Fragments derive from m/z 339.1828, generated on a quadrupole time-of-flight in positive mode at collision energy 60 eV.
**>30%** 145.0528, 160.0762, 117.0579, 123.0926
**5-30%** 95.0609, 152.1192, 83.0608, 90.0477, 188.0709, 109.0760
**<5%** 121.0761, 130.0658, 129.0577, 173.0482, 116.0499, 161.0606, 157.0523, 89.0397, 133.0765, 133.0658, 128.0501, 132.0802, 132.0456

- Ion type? [M+H]+
- Formulas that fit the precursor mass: C19H22N4O2 (+3.7 ppm), C11H27ClN8S (-3.7 ppm), C11H23F5N4O2 (+4.2 ppm), C24H22N2 (-8.2 ppm); 36 CHNOPSFCl formulas within 10 ppm
- Molecular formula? C19H22N4O2
- Give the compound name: 2-(5-methoxy-1H-indol-3-yl)-1-[3-(1-methyl-1H-imidazol-2-yl)pyrrolidin-1-yl]ethan-1-one
- Give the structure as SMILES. COc1ccc2[nH]cc(CC(=O)N3CCC(c4nccn4C)C3)c2c1
